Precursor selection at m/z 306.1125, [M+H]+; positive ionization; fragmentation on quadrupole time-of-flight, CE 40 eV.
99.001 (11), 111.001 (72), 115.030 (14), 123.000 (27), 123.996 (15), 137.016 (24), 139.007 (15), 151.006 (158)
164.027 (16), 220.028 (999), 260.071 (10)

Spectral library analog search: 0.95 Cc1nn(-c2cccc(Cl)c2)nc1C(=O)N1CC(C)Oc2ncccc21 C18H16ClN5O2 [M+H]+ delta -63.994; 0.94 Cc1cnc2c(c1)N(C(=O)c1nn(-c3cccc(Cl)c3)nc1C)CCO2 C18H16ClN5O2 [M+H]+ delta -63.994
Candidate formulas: C9H13F2N7O3 (+1.4 ppm), C12H21ClN3O2P (-2.5 ppm), C14H16ClN5O (+2.9 ppm), C13H20ClNO5 (+7.3 ppm), C10H20N5O2PS (-7.6 ppm); 45 CHNOPSFCl formulas within 10 ppm
Formula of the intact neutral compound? C14H16ClN5O
Resolved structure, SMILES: Cc1nn(-c2cccc(Cl)c2)nc1C(=O)N1CCC(N)C1
